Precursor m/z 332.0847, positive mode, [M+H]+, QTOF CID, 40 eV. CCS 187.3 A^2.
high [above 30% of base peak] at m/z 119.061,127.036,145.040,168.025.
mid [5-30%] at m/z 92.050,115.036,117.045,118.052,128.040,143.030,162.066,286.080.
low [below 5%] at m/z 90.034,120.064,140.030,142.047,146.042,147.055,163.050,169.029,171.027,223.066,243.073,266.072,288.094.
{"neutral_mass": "331.0768", "formula": "C16H11F2N3O3", "neutral_losses": "CH2O2 (formic acid (or H2O + CO)) to 286.080", "smiles": "O=C(NC(C(=O)O)c1cc(F)ccc1F)c1ccc2[nH]ncc2c1"}
